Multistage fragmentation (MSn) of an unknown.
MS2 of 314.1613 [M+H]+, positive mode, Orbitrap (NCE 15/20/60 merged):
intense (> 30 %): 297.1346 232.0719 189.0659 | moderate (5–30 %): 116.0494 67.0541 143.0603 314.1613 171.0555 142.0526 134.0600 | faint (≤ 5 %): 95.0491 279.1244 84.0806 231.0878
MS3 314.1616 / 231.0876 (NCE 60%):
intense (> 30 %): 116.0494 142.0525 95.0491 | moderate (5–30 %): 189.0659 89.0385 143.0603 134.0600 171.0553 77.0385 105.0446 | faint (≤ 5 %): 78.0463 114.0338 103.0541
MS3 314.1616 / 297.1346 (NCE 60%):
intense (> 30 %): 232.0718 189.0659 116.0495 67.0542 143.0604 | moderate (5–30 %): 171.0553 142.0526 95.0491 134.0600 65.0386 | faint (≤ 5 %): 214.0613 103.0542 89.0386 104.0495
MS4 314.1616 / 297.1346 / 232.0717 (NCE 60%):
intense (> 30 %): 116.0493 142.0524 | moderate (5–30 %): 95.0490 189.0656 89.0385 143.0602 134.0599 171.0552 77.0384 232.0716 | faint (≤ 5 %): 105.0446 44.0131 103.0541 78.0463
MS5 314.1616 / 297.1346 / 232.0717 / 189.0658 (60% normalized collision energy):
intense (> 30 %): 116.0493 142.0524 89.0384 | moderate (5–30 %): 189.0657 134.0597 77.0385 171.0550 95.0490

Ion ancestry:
C16H20N5O2+, minus C5H9N gives C11H11N4O2+
C16H20N5O2+, minus H3N gives C16H17N4O2+
{"formula": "C16H19N5O2", "smiles": "NC(=O)c1cc(C(=O)NCC(N)C2CC2)nn1-c1ccccc1"}
